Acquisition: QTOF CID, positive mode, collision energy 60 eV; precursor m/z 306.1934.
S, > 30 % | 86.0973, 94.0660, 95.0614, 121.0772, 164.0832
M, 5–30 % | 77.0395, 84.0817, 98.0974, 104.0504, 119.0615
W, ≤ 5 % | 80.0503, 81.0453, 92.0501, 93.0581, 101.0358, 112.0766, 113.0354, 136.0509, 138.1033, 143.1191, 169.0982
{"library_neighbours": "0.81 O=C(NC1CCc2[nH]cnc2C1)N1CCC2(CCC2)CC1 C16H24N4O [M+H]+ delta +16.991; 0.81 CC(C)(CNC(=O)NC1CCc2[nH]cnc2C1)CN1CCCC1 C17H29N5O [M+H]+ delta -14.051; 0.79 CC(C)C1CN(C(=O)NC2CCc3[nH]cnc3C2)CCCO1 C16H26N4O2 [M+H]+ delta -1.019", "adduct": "[M+H]+", "candidate_formulas": "C14H28ClN3O2 (-2.9 ppm), C15H23N5O2 (+3.1 ppm), C12H24F5N3 (-9.6 ppm); 11 CHNOPSFCl formulas within 10 ppm", "formula": "C15H23N5O2", "fragments": "164.0832 C8H10N3O+; 121.0772 C7H9N2+; 119.0615 C7H7N2+; 104.0504 C7H6N+; 98.0974 C6H12N+; 95.0614 C5H7N2+; 94.0660 C6H8N+; 86.0973 C5H12N+", "smiles": "C1c2nc[nH]c2CCC1NC(=O)NCC(=O)N1CCCCC1", "name": "1-[2-oxo-2-(piperidin-1-yl)ethyl]-3-(4,5,6,7-tetrahydro-1H-1,3-benzodiazol-5-yl)urea"}
